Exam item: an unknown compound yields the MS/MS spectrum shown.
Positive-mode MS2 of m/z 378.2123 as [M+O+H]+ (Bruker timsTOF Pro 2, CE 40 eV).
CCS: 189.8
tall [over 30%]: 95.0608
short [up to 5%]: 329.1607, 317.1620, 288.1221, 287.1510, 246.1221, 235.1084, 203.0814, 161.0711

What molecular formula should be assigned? C18H27N5O3. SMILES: COCCn1nc2c(c1C(=O)N(C)Cc1cncn1C)CC(C)OC2C.
